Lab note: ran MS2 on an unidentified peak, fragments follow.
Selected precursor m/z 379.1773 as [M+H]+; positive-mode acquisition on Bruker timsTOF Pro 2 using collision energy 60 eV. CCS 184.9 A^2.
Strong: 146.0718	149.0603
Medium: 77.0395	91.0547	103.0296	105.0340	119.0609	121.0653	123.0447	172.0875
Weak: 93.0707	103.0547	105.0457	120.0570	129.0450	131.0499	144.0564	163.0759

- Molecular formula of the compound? C21H22N4O3
- SMILES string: N#Cc1ccnc(N2CCN(C(=O)CCc3ccc4c(c3)OCCO4)CC2)c1
